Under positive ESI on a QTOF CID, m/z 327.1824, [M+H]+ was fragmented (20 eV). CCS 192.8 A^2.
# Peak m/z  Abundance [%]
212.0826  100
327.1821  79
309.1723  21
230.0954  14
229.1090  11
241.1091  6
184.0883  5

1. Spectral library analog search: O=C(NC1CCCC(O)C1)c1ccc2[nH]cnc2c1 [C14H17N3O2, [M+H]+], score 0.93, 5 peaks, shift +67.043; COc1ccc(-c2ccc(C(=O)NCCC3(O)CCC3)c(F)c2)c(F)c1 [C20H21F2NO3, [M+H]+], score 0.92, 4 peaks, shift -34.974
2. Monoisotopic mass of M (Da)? 326.1743
3. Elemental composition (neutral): C18H22N4O2
4. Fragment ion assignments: 309.1723 C18H21N4O+, 241.1091 C13H13N4O+, 229.1090 C12H13N4O+, 212.0826 C12H10N3O+, 184.0883 C11H10N3+
5. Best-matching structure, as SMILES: Cc1ccc(Nc2cccc(C(=O)NCC(O)C3CCC3)c2)nn1
